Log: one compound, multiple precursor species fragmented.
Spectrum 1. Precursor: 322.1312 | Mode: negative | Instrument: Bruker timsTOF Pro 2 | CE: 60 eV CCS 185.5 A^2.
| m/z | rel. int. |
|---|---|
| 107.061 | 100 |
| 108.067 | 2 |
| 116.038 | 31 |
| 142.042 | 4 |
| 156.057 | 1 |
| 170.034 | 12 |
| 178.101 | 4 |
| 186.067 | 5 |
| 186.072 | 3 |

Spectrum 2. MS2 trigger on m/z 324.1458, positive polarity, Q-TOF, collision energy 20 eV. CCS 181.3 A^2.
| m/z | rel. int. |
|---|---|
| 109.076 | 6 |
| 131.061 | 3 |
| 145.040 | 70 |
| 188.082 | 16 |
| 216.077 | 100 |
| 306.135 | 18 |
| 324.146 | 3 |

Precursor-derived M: 323.1385 from 322.1312 as [M-H]-, 323.1385 from 324.1458 as [M+H]+.
- Formula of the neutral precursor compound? C17H17N5O2
- Give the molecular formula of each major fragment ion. from the [M+H]+ precursor, 306.135 C17H16N5O+; 216.077 C11H10N3O2+; 188.082 C10H10N3O+; 145.040 C8H5N2O+; 109.076 C6H9N2+
- Name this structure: 2-[1-(1H-1,3-benzodiazol-5-yl)-N-methylformamido]-N-(5-methylpyridin-2-yl)acetamide
- What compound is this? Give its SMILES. Cc1ccc(NC(=O)CN(C)C(=O)c2ccc3[nH]cnc3c2)nc1
